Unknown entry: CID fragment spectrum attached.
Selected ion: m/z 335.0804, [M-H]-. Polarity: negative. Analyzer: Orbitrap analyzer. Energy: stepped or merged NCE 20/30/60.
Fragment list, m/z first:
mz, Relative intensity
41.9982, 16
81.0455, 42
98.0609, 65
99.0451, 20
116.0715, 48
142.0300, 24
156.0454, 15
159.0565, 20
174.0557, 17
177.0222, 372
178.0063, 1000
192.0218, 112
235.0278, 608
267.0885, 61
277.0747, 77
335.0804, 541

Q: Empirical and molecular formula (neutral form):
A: C16H17ClN2O4
Q: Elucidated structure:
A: O=C(O)CCCCNC(=O)COc1ccc(Cl)c2cccnc12
